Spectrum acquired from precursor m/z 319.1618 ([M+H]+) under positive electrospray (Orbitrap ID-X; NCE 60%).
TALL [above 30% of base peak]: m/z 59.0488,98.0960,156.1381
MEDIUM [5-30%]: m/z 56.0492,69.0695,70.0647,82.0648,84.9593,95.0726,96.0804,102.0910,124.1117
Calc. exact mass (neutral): 318.1555. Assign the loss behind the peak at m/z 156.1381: C6H4F3NO. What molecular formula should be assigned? C15H21F3N2O2. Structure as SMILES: COCCN1CCC(COc2cccc(C(F)(F)F)n2)CC1.
